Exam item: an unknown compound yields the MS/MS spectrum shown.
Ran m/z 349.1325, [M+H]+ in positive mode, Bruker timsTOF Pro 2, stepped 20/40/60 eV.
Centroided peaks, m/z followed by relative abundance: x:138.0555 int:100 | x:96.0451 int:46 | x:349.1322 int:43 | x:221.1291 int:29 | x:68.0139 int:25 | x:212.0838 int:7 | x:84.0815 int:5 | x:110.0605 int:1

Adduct [M+H]+ -> M = 349.1325 - 1.0073 = 348.1252 Da
formula_candidates=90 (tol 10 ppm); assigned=C18H21ClN2O3; error=+3.3 ppm; rdbe=9
The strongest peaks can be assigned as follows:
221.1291 C12H17N2O2+, loss of C6H5ClO
212.0838 C11H15ClNO+, loss of C7H7NO2
138.0555 C7H8NO2+, loss of C11H14ClNO
96.0451 C5H6NO+, loss of C13H16ClNO2
84.0815 C5H10N+, loss of C13H12ClNO3; tetrahydropyridinium (piperidine type)
68.0139 C3H2NO+, loss of C15H20ClNO2
Substructures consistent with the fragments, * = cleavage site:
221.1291 *C1CCN(C(=O)c2c(CC)noc2C)CC1
212.0838 *N1CCC(Oc2ccccc2Cl)CC1
138.0555 *C(=O)c1c(CC)noc1C
84.0815 *C1CCN(*)CC1
Candidate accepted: c1(C)onc(CC)c1C(=O)N1CCC(Oc2ccccc2Cl)CC1, C18H21ClN2O3.
